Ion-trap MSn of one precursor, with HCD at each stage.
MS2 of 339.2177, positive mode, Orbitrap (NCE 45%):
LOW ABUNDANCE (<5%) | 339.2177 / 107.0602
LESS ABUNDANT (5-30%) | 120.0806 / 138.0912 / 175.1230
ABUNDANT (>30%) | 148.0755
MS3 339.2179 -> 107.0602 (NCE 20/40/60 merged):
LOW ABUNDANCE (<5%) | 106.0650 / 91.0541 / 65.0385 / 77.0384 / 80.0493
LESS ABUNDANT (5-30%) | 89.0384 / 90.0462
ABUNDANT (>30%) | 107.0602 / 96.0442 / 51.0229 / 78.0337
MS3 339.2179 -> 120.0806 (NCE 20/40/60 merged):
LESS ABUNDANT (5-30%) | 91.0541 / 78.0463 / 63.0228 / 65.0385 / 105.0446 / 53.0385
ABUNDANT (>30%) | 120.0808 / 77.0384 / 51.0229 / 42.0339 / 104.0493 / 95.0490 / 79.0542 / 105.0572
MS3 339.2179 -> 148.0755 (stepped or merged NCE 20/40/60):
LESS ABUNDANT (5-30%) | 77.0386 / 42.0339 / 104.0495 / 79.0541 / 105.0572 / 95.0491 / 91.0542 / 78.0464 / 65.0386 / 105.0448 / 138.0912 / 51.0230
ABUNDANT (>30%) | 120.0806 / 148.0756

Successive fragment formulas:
C20H27N4O+ -(C14H20N2O)-> C6H7N2+
C20H27N4O+ -(C12H17N3O)-> C8H10N+
C20H27N4O+ -(C11H17N3)-> C9H10NO+
ADDUCT: [M+H]+
FORMULA: C20H26N4O
SMILES: c1ccc(N(C)C)cc1C(=O)NCC1CCN(c2ccccn2)CC1
